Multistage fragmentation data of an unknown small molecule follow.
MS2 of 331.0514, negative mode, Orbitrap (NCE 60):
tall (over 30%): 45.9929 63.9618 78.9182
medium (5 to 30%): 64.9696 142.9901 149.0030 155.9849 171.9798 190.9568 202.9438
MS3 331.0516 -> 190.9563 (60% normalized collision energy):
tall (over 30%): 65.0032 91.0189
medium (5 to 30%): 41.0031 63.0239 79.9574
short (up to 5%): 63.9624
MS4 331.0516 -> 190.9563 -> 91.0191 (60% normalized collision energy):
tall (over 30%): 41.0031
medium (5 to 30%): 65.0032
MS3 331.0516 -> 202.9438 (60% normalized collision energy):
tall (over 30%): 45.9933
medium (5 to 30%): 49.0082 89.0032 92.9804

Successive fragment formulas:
C13H16ClN2O4S- -(C7H14NO)-> C6H2ClNO3S-
1. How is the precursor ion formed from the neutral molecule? [M-H]-
2. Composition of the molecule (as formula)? C13H17ClN2O4S
3. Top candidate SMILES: CC1CCC(NS(=O)(=O)c2ccc(Cl)c([N+](=O)[O-])c2)CC1
